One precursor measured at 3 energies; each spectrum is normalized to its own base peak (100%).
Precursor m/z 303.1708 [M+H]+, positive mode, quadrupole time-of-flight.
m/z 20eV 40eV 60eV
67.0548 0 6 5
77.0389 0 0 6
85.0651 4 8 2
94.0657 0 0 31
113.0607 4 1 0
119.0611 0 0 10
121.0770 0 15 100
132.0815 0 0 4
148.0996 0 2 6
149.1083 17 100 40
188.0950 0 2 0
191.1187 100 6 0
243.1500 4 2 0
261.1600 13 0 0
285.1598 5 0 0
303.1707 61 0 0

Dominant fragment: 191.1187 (C11H15N2O+) at low energy, 121.0770 (C7H9N2+) at high energy.
formula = C17H22N2O3
smiles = CC(=O)N1CCCN(C(=O)C2CCCOC2)c2ccccc21
